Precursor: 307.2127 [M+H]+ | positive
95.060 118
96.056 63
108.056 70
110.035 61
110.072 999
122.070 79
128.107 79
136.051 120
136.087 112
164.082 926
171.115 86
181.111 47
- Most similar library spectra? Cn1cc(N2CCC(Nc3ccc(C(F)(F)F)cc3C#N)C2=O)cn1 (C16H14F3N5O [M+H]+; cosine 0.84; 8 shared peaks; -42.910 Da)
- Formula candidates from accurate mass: C16H26N4O2 (-0.5 ppm), C12H22N10 (+8.3 ppm), C16H31FO2S (+8.3 ppm); 12 CHNOPSFCl formulas within 10 ppm
- What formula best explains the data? C16H26N4O2
- Exercise: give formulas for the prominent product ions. 164.082 C8H10N3O+; 136.051 C6H6N3O+; 110.072 C5H8N3+
- Mass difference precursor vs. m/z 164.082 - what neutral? C8H17NO
- Which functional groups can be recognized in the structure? lactam, secondary amine, pyrazole
- SMILES: CC(CC1CCOCC1)NC1CCN(c2cnn(C)c2)C1=O
- Name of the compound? 1-(1-methyl-1H-pyrazol-4-yl)-3-{[1-(oxan-4-yl)propan-2-yl]amino}pyrrolidin-2-one
- Instrument: Bruker timsTOF Pro 2
- CE: 40 eV
- CCS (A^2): 179.1
